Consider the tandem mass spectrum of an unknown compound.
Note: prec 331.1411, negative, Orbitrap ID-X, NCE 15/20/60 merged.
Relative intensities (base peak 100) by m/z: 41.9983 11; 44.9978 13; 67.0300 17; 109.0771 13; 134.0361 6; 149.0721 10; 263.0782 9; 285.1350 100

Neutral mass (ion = [M+HCOO]-): 331.1411 - 44.9982 = 286.1429 Da.
5 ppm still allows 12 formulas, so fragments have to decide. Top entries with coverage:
C15H18N4O2 -0.3 ppm, 100%
C8H18N10S -2.7 ppm, 100%
C10H19ClN8 +2.7 ppm, 100%
Spectrum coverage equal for C15H18N4O2 and C8H18N10S. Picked C15H18N4O2, -0.3 ppm, RDBE 9.
Fragment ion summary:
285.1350 C15H17N4O2-, loss of formic acid from the adduct (CH2O2)
149.0721 C8H9N2O-, loss of C8H10N2O3
134.0361 C6H4N3O-, loss of C10H15NO3
109.0771 C6H9N2-, loss of C10H10N2O4
67.0300 C3H3N2-, loss of C13H16N2O4
41.9983 CNO-, loss of C15H19N3O3; cyanate
What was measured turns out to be Cc1ccc(C(N)=O)cc1NC(=O)c1cnn(C(C)C)c1, i.e. C15H18N4O2.
